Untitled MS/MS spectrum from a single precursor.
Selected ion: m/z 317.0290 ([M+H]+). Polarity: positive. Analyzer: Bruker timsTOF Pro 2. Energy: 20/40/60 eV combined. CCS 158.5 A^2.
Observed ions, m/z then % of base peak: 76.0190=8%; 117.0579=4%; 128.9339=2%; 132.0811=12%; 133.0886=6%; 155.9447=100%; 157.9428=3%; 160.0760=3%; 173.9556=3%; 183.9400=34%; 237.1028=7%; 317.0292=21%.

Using [M+H]+, the arithmetic 317.0290 - 1.0073 gives 316.0217 Da for M.
Allowing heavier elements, C15H13BrN2O fits at +1.9 ppm (RDBE 10).
The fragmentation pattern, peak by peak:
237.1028 C15H13N2O+, loss of hydrogen bromide (BrH)
183.9400 C6H3BrNO+, loss of C9H11N
160.0760 C10H10NO+, loss of C5H4BrN
155.9447 C5H3BrN+, loss of C10H11NO
133.0886 C9H11N+, loss of C6H3BrNO
132.0811 C9H10N+, loss of C6H4BrNO
117.0579 C8H7N+, loss of C7H7BrNO
76.0190 C5H2N+, loss of C10H12BrNO
Record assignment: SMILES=Cc1ccc2c(c1)N(C(=O)c1ncccc1Br)CC2; formula=C15H13BrN2O
